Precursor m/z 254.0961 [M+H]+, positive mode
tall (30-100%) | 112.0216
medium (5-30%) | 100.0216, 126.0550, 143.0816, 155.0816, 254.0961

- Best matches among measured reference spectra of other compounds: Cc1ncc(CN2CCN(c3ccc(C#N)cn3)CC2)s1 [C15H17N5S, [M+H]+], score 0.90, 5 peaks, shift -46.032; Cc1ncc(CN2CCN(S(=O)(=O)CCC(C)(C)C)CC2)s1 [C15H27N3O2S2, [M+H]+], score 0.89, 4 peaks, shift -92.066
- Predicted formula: C11H15N3O2S
- Composition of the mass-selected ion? C11H16N3O2S+
- MS2 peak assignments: 143.0816 C6H11N2O2+; 112.0216 C5H6NS+; 100.0216 C4H6NS+
- Going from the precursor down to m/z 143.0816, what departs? C5H5NS
- Proposed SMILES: Cc1ncsc1CNC(=O)C1CCNC(=O)C1
- MS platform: Orbitrap ID-X
- Which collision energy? 20% (normalized)
